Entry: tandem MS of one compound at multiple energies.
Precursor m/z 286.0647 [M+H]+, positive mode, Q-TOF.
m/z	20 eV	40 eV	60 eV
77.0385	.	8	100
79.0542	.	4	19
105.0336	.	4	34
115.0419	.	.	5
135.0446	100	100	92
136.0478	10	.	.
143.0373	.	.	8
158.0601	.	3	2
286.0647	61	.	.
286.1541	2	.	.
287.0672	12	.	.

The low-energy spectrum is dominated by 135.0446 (C8H7O2+), the high-energy spectrum by 77.0385 (C6H5+).
Q: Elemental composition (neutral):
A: C14H11N3O2S
Q: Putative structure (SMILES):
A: c1nc(NCc2ccc3c(c2)OCO3)c2sccc2n1
